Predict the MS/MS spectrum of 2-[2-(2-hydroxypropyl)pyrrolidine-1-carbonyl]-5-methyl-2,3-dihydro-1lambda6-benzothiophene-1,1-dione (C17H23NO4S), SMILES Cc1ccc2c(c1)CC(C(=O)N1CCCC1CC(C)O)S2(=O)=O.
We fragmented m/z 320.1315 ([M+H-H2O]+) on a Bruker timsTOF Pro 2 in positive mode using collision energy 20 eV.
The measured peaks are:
mz,intensity,formula
278.0852,100,C14H16NO3S+
320.1323,88,C17H22NO3S+
70.0651,22,C4H8N+
95.0859,9,C7H11+
280.0844,7,
226.0553,5,C10H12NO3S+
